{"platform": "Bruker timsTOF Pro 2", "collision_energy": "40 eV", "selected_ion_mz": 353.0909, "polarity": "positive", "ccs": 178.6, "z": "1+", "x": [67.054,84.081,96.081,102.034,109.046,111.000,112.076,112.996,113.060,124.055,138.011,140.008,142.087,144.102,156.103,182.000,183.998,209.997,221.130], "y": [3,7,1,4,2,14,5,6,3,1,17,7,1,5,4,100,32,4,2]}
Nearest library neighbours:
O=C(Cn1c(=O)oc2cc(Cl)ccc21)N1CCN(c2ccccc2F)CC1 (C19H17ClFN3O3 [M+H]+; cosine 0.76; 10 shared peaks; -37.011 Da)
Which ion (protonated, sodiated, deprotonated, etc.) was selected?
[M+H]+
What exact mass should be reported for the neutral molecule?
352.0826
Formula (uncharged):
C16H17ClN2O5
Label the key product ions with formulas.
182.000 C8H5ClNO2+; 144.102 C7H14NO2+; 138.011 C7H5ClN+; 112.076 C6H10NO+; 84.081 C5H10N+
Can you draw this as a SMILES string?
COC(=O)C1CCN(C(=O)Cn2c(=O)oc3cc(Cl)ccc32)CC1
